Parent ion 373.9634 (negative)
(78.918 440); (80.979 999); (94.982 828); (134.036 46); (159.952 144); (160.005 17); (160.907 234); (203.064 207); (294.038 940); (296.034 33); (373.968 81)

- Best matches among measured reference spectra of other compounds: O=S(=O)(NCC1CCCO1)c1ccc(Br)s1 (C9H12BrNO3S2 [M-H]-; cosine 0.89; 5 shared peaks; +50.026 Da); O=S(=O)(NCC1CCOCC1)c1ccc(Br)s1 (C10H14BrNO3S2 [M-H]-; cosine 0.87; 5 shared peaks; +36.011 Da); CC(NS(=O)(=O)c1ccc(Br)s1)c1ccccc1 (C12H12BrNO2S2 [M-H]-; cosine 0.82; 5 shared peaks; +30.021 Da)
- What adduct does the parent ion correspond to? [M-H]-
- Write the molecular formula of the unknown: C12H14BrN3O2S2
- Neutral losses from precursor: BrH (hydrogen bromide) to 294.038
- Moieties: sulfonamide, thiophene, imidazole, aryl bromide
- Any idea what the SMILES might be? O=S(=O)(NCC1CCn2ccnc2C1)c1ccc(Br)s1
- Instrument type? Bruker timsTOF Pro 2
- Energy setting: 40 eV
- CCS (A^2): 251.5
